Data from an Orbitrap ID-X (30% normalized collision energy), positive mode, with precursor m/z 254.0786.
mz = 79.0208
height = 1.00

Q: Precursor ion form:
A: [M+Na]+
Q: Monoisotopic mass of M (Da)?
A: 231.0895
Q: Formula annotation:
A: C13H13NO3
